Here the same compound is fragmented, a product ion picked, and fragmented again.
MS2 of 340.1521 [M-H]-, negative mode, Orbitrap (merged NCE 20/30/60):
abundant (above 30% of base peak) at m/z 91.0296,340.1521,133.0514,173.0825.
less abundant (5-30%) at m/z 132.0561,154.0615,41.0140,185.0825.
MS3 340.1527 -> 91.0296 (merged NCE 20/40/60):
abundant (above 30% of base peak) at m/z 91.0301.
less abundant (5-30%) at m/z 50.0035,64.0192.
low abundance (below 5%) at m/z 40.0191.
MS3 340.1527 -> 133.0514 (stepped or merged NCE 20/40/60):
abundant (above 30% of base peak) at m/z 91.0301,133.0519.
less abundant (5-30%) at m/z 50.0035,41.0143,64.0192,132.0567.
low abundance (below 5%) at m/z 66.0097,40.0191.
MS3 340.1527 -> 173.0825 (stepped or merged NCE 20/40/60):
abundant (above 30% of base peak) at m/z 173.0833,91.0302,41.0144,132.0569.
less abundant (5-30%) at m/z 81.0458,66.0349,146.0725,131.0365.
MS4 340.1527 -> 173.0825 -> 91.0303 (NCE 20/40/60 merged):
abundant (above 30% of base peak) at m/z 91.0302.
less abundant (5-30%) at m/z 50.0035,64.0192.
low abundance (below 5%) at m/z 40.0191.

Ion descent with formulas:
C16H18N7O2- -(C11H15N5O2)-> C5H3N2-
C16H18N7O2- -(C10H13N3O2)-> C6H5N4-
C16H18N7O2- -(C7H9N3O2)-> C9H9N4- -(C4H6N2)-> C5H3N2-
formula	C16H19N7O2
smiles	c1(NC2CCN(c3cc(=O)n(C)c(=O)n3C)C2)ncnn2cccc12
